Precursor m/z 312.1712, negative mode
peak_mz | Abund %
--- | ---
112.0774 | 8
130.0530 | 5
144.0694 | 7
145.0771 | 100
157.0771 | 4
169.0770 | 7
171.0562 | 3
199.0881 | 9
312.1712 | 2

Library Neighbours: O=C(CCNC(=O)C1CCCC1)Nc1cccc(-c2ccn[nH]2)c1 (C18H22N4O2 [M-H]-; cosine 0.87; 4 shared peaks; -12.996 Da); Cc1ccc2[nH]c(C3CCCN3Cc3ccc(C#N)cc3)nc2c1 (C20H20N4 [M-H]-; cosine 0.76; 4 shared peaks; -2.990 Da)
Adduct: [M-H]-
Formula: C18H23N3O2
Precursor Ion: C18H22N3O2-
Groups: amide; benzene ring; indole
Smiles: Cc1cc2cc(NC(=O)CCNC(=O)C3CCCC3)ccc2[nH]1
Instrument: Bruker timsTOF Pro 2
Collision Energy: 40 eV
Ccs: 172.1
